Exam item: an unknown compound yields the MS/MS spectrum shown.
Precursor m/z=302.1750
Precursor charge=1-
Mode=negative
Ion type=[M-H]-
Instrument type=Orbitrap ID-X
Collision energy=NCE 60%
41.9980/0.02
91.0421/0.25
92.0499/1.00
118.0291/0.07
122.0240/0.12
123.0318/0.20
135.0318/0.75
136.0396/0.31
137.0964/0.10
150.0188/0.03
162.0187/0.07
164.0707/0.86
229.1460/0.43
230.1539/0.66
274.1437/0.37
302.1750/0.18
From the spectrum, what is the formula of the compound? C18H25NO3
Anyone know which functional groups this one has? ester; amide; benzene ring
Propose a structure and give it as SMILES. C1CCCC(CCC(=O)Nc2ccc(C(=O)OCC)cc2)C1
Name: ethyl 4-[(3-cyclohexylpropanoyl)amino]benzoate
